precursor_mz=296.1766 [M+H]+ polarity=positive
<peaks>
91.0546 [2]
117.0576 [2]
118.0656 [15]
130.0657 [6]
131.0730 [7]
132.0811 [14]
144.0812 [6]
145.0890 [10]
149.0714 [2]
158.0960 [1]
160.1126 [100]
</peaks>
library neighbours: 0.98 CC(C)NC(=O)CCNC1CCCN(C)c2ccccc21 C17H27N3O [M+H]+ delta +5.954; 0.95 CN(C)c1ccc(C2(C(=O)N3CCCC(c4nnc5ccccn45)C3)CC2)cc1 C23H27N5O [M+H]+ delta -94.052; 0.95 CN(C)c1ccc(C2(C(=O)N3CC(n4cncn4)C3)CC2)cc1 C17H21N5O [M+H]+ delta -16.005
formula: C18H21N3O
precursor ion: C18H22N3O+
smiles: O=C(CN1CCCCc2ccccc21)NCc1ccccn1
instrument: Bruker timsTOF Pro 2
collision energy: 40 eV
ccs: 171.4
